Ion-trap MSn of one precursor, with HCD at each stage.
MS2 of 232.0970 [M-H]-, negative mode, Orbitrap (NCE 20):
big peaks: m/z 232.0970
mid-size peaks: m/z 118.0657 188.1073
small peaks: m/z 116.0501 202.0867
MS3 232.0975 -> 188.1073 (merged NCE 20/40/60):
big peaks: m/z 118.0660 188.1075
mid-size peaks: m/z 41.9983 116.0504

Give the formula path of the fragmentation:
C13H14NO3- -(CO2)-> C12H14NO-
MolecularFormula: C13H15NO3
Which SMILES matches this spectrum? Cc1ccc(CN2CC(C(=O)O)CC2=O)cc1
